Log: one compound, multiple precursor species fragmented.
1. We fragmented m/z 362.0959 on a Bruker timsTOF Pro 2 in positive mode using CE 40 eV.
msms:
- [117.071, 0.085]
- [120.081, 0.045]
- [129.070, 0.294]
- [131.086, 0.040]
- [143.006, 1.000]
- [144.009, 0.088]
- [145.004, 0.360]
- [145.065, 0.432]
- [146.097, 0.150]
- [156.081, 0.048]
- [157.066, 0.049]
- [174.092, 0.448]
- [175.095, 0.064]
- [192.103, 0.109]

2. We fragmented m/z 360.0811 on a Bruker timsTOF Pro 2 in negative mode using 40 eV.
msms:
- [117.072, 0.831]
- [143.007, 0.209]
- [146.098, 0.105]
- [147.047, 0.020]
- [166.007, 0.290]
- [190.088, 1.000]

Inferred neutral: 361.0886 from 362.0959 as [M+H]+, 361.0884 from 360.0811 as [M-H]-
{"formula": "C19H17ClFNO3", "fragments": "from the [M-H]- precursor, 146.098 C10H12N-; 143.007 C7H5ClF-", "name": "rac-(3R,4R)-1-[2-(2-chloro-6-fluorophenyl)acetyl]-4-phenylpyrrolidine-3-carboxylic acid", "smiles": "O=C(O)C1CN(C(=O)Cc2c(F)cccc2Cl)CC1c1ccccc1"}
